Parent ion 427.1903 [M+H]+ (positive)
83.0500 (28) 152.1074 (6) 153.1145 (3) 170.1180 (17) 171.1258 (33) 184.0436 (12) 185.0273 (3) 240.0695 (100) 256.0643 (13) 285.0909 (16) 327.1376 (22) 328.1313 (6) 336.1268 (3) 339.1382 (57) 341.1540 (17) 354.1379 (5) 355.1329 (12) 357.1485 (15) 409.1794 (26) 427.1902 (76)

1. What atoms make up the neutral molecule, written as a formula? C20H30N2O6S
2. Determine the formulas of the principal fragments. 409.1794 C20H29N2O5S+; 339.1382 C16H23N2O4S+; 240.0695 C11H14NO3S+; 171.1258 C9H17NO2+; 83.0500 C5H7O+
3. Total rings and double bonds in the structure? 7
4. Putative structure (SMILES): CCC(=O)NCc1cc(S(=O)(=O)N2CC(C)(C)OC3(CCOC3)C2)ccc1OC
5. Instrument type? Bruker timsTOF Pro 2
6. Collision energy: 20 eV
7. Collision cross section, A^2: 193.0
